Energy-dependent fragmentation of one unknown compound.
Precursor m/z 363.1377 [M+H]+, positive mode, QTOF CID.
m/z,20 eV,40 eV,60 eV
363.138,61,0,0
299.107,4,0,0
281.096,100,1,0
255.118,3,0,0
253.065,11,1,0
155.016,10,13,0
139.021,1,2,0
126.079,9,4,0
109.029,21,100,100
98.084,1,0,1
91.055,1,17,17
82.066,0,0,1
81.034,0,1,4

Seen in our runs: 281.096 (C13H17N2O3S+) tops the low-energy scan, 109.029 (C6H5O2+) tops the high-energy scan.
{"fragments": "281.096 C13H17N2O3S+; 253.065 C11H13N2O3S+; 155.016 C7H7O2S+; 109.029 C6H5O2+; 91.055 C7H7+", "formula": "C18H22N2O4S", "smiles": "Cc1ccc(S(=O)(=O)N2CCCN(C(=O)c3occc3C)CC2)cc1"}
